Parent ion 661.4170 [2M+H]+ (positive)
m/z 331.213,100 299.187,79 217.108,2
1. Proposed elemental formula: C18H26N4O2
2. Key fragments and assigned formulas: 331.213 C18H27N4O2+; 299.187 C17H23N4O+
3. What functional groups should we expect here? methoxy, pyridine, pyrimidine
4. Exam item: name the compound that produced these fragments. 2-{6-[(2-ethyl-2-methoxybutyl)amino]pyridin-3-yl}-5,6-dimethyl-3,4-dihydropyrimidin-4-one
5. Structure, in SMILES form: CCC(CC)(CNc1ccc(-c2nc(C)c(C)c(=O)[nH]2)cn1)OC
6. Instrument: Bruker timsTOF Pro 2
7. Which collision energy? 40 eV
8. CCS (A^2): 274.0
